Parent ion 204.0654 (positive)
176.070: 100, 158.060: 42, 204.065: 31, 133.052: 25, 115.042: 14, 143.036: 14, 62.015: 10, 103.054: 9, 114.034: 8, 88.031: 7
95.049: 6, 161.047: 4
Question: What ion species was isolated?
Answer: [M+H]+
Question: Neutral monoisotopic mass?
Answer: 203.0582
Question: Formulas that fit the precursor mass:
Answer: C11H9NO3 (-0.6 ppm), C6H10ClN5O (+3.6 ppm), C5H10N5O2P (+4.5 ppm); 4 CHNOPSFCl formulas within 5 ppm
Question: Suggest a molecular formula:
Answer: C11H9NO3
Question: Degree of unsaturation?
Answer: 8
Question: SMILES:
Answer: COc1ccc2nc(C(=O)O)ccc2c1
Question: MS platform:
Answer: Orbitrap ID-X, MSn scans merged into one pseudo-MS2
Question: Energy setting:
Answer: stepped or merged NCE 20/30/40/60
